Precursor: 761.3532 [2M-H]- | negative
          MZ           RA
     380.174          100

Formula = C20H23N5O3
Fragments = 380.174 C20H22N5O3-
Instrument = Bruker timsTOF Pro 2
Collision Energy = 20 eV
Ccs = 266.3
